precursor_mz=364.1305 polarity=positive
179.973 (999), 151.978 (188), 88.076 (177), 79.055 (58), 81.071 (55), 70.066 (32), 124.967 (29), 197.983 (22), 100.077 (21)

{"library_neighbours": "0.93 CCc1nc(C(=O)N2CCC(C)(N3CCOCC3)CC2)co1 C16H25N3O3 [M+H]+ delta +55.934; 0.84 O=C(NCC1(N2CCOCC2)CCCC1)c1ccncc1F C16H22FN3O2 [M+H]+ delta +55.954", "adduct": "[M+H]+", "candidate_formulas": "C18H22NO5P (-0.9 ppm), C15H20F3N3O2S (+1.1 ppm), C21H18FN3S (+7.4 ppm), C12H16F3N7O3 (-9.5 ppm); 95 CHNOPSFCl formulas within 10 ppm", "formula": "C15H20F3N3O2S", "fragments": "179.973 C5HF3NOS+; 151.978 C4HF3NS+; 88.076 C4H10NO+", "smiles": "CC1(N2CCOCC2)CCN(C(=O)c2ncsc2C(F)(F)F)CC1", "instrument": "Bruker timsTOF Pro 2", "collision_energy": "60 eV", "ccs": "171.7"}
